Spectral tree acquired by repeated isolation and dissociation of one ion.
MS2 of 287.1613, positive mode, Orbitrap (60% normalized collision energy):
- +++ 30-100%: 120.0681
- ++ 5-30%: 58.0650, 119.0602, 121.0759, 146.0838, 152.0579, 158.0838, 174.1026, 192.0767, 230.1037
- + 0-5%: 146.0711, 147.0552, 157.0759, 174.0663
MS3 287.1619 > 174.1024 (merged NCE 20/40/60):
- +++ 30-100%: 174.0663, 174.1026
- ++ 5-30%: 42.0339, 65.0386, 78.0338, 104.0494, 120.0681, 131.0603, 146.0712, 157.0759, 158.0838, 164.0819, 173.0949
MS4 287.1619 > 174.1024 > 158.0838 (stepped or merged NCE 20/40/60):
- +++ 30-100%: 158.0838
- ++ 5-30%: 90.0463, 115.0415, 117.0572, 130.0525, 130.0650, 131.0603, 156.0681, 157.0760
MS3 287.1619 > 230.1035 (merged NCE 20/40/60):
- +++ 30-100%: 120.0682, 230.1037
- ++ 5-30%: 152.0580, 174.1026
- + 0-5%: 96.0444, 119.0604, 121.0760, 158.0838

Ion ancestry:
C14H19N6O+ -(C4H7N3O)-> C10H12N3+ -(H2N)-> C10H10N2+
C14H19N6O+ -(C3H7N)-> C11H12N5O+
Question: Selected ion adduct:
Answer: [M+H]+
Question: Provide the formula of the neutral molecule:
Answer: C14H18N6O
Question: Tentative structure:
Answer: CN1CCN(c2cc(C(=O)Nc3cn[nH]c3)ccn2)CC1
